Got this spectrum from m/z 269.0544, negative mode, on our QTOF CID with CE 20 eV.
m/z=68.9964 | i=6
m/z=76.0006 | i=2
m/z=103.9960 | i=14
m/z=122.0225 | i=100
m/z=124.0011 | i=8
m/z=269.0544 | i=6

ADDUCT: [M-H]-
NEUTRAL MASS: 270.0616
FORMULA: C12H9F3N2O2
GROUPS: amide, benzene ring, trifluoromethyl
SMILES: O=C(NCC(F)(F)F)c1cc(-c2ccccc2)no1
